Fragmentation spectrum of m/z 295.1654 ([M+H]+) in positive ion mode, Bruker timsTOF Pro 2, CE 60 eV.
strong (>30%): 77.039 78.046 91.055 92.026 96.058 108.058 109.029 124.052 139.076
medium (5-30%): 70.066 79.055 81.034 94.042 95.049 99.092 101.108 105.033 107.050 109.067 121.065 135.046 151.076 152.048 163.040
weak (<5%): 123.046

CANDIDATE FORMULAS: C15H22N2O4 (+0.6 ppm), C8H22N8O2S (-1.8 ppm), C13H27O5P (-5.1 ppm), C14H25F2O2P (+7.1 ppm); 21 CHNOPSFCl formulas within 10 ppm
FORMULA: C15H22N2O4
PRECURSOR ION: C15H23N2O4+
FRAGMENTS: 139.076 C8H11O2+, 124.052 C7H8O2+, 108.058 C7H8O+, 96.058 C6H8O+, 92.026 C6H4O+, 91.055 C7H7+, 78.046 C6H6+, 77.039 C6H5+
SMILES: COc1cc(OC)cc(C(C(=O)O)N2CCN(C)CC2)c1
